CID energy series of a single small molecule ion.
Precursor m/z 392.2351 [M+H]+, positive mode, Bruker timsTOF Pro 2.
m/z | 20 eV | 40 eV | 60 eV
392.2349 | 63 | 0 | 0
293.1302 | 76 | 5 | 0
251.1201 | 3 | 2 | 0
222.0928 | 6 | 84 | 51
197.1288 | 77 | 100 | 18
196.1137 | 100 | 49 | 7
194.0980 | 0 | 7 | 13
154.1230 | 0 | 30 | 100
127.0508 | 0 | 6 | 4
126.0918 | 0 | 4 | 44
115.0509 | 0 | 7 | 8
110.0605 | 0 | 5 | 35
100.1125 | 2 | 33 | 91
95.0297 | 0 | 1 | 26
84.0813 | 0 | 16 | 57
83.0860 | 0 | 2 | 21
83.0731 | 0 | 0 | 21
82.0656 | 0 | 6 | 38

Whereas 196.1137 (C11H15FNO+) is the most intense fragment under gentle conditions, 154.1230 (C9H16NO+) prevails under harsh ones.
{"fragments": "293.1302 C15H18FN2O3+, 222.0928 C12H13FNO2+, 197.1288 C10H17N2O2+, 196.1137 C11H15FNO+, 194.0980 C11H13FNO+, 154.1230 C9H16NO+, 126.0918 C7H12NO+, 110.0605 C6H8NO+", "formula": "C21H30FN3O3", "smiles": "C1(COc2ccc(F)cc2)CCCN1C(=O)NCCC(=O)N1CCCCC1C", "name": "2-[(4-fluorophenoxy)methyl]-N-[3-(2-methylpiperidin-1-yl)-3-oxopropyl]pyrrolidine-1-carboxamide"}
